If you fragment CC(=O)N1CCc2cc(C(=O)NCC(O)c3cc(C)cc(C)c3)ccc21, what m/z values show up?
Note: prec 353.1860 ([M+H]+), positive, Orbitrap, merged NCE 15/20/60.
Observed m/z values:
335.1753:217[C21H23N2O2+] 188.0706:961[C11H10NO2+] 146.0600:999[C9H8NO+] 118.0651:103[C8H8N+]
